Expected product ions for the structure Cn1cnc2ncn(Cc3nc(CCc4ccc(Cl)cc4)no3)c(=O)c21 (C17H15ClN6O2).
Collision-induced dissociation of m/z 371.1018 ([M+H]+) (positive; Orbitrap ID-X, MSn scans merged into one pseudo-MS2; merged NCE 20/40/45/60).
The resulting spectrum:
- >30%: 371.102 [C17H16ClN6O2+] 191.056 163.062 [C7H7N4O+] 151.061 [C6H7N4O+] 134.035 [C6H4N3O+] 133.051 [C6H5N4+] 106.040 79.029 [C4H3N2+]
